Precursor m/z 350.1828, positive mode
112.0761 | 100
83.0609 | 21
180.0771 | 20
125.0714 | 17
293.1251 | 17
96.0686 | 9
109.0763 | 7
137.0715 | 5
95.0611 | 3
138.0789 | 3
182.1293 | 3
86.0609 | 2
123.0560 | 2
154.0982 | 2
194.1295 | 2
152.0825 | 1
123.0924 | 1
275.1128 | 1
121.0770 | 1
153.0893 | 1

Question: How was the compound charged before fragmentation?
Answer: [M+H]+
Question: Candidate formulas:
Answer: C16H23N5O4 (+1.5 ppm), C17H19N9 (-2.3 ppm), C15H28ClN3O4 (-3.8 ppm), C14H28FN5S2 (-4.3 ppm), C16H28FNO4S (+9.2 ppm); 33 CHNOPSFCl formulas within 10 ppm
Question: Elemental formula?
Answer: C16H23N5O4
Question: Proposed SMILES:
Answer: c1ncc(C2C(CNC(=O)c3cc(COC)on3)OCCN2C)n1C
Question: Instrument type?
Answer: Bruker timsTOF Pro 2
Question: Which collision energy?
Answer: 40 eV
Question: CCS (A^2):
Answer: 180.1
